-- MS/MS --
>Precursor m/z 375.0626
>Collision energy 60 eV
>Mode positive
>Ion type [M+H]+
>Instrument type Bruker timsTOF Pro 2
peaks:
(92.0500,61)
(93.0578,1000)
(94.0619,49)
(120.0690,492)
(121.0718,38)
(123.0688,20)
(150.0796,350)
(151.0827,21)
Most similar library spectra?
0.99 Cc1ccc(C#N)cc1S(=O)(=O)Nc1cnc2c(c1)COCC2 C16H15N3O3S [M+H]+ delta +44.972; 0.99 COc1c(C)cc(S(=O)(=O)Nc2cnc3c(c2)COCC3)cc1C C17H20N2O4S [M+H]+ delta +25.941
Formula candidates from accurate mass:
C15H13F3N2O4S (+1.4 ppm), C15H17Cl2FN4S (+4.9 ppm), C11H20Cl2N4O4S (-7.8 ppm); 185 CHNOPSFCl formulas within 10 ppm
Composition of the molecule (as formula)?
C15H13F3N2O4S
Write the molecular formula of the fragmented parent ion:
C15H14F3N2O4S+
Connectivity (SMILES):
O=S(=O)(Nc1cnc2c(c1)COCC2)c1cccc(OC(F)(F)F)c1
